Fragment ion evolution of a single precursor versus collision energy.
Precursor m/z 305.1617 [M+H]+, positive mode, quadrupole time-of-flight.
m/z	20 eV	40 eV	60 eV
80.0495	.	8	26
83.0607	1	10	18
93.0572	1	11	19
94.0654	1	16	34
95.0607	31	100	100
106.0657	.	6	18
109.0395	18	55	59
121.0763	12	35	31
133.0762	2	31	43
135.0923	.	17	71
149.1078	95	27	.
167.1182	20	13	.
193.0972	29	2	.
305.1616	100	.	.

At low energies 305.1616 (C15H21N4O3+) dominates the spectrum; 95.0607 (C5H7N2+) does so at high energies.
Fragments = 193.0972 C10H13N2O2+; 167.1182 C9H15N2O+; 149.1078 C9H13N2+; 135.0923 C8H11N2+; 133.0762 C8H9N2+; 121.0763 C7H9N2+; 109.0395 C5H5N2O+; 106.0657 C7H8N+
Formula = C15H20N4O3
Smiles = Cc1noc(C)c1NC(=O)C1CCCOC1c1cnn(C)c1
